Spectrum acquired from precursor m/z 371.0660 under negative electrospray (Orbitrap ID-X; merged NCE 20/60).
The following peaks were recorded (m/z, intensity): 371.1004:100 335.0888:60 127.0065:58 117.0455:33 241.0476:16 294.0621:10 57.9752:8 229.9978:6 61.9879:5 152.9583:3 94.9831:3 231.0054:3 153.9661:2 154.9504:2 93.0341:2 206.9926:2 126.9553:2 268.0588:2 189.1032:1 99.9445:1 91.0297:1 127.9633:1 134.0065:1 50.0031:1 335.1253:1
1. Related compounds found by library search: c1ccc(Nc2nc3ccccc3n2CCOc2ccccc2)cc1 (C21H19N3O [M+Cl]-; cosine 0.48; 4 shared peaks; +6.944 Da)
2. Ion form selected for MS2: [M+Cl]-
3. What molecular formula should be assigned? C13H16ClF3N4O
4. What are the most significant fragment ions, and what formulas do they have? 335.0888 C13H15ClF3N4O-, 294.0621 C11H12ClF3N3O-
5. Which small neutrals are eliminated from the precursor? ClH (hydrogen chloride) to 335.0888
6. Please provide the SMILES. O=C(NCC1CCN(CC(F)(F)F)C1)Nc1cncc(Cl)c1
